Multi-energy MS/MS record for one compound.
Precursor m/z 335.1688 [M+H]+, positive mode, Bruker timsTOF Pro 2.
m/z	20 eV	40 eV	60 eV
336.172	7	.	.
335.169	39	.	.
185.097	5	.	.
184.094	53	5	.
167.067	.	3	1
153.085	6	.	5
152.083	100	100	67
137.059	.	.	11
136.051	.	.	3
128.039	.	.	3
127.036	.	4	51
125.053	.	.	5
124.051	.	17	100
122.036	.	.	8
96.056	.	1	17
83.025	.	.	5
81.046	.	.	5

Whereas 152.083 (C7H10N3O+) is the most intense fragment under gentle conditions, 124.051 (C5H6N3O+) prevails under harsh ones.
Question: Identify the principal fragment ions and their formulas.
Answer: 184.094 C10H12F2N+, 152.083 C7H10N3O+, 137.059 C6H7N3O+, 127.036 C7H5F2+, 124.051 C5H6N3O+
Question: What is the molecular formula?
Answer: C17H20F2N4O
Question: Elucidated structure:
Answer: CCc1cc(NC(=O)N2CCC(c3c(F)cccc3F)C2)n(C)n1
